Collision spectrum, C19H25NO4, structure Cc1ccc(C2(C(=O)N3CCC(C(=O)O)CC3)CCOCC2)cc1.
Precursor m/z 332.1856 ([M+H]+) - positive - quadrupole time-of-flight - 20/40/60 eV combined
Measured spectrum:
105.070 308 C8H9+
117.070 299 C9H9+
119.086 207 C9H11+
131.086 168 C10H11+
145.102 226 C11H13+
175.112 999 C12H15O+
332.186 228 C19H26NO4+
